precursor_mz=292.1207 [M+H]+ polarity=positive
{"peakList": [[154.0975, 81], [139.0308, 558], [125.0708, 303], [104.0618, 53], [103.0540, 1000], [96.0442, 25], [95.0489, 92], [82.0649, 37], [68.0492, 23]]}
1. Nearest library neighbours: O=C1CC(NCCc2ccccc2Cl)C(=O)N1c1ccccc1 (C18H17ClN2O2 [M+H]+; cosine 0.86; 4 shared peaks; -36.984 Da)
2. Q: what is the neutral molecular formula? C15H18ClN3O
3. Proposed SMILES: CC(c1ccc(Cl)cc1)N1CCc2c(n(C)[nH]c2=O)C1
4. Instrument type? Orbitrap ID-X
5. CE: NCE 60
